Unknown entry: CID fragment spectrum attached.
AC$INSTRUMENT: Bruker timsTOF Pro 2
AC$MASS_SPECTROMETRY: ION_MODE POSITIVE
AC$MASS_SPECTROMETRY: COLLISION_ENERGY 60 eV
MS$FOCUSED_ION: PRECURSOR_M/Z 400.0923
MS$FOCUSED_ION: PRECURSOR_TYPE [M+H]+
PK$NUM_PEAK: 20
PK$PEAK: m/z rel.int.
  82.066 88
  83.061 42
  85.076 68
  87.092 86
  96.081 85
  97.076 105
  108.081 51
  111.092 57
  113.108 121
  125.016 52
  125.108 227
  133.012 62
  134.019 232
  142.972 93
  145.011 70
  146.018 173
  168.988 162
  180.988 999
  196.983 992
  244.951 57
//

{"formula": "C17H22ClN3O2S2", "smiles": "Cc1sc2ccc(Cl)cc2c1S(=O)(=O)N1CCC(N2CCNCC2)C1", "name": "1-{1-[(5-chloro-2-methyl-1-benzothiophen-3-yl)sulfonyl]pyrrolidin-3-yl}piperazine"}
